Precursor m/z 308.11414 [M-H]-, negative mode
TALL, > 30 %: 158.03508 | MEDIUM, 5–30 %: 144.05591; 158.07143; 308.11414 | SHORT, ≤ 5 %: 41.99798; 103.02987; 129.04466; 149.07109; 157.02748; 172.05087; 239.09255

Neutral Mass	309.1226
Formula	C16H15N5O2
Fragments	172.05087 C9H6N3O-; 158.07143 C9H8N3-; 158.03508 C8H4N3O-; 149.07109 C8H9N2O-; 144.05591 C8H6N3-
Rdbe	12
Smiles	COc1cc(N2CCN(c3ccc(C#N)cn3)CC2=O)ccn1
Instrument	Orbitrap ID-X
Collision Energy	NCE 30
